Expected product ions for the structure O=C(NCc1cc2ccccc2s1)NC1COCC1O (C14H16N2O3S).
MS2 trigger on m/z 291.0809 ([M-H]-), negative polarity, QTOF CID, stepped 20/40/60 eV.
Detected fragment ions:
strong (>30%): 133.012 [C8H5S-] 128.035 [C5H6NO3-]
medium (5-30%): 188.018 [C10H6NOS-] 291.080 [C14H15N2O3S-] 162.038 [C9H8NS-] 102.056 [C4H8NO2-]
